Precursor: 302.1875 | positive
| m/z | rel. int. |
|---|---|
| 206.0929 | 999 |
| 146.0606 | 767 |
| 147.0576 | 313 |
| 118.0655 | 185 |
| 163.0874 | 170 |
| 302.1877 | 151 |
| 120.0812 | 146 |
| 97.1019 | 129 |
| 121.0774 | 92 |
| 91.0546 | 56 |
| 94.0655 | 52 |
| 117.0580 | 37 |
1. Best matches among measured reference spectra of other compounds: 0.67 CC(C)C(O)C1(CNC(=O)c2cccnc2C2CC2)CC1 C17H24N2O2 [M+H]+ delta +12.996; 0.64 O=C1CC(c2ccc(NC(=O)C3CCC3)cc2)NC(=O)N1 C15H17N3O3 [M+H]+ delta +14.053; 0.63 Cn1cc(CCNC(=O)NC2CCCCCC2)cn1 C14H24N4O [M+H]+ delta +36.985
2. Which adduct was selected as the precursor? [M+H]+
3. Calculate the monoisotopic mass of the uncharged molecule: 301.1790
4. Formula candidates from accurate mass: C9H25ClFN7O (+3.0 ppm), C17H23N3O2 (+4.0 ppm), C14H27N3O2S (-7.2 ppm), C14H24F5N (-8.9 ppm); 17 CHNOPSFCl formulas within 10 ppm
5. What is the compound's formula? C17H23N3O2
6. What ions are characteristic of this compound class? 91.0546 = benzyl/tropylium
7. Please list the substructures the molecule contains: imide, aniline nitrogen, urea, benzene ring
8. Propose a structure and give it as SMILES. C1(c2ccc(NC3CCCC(C)C3)cc2)CC(=O)NC(=O)N1
9. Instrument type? Bruker timsTOF Pro 2
10. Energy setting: 20/40/60 eV combined
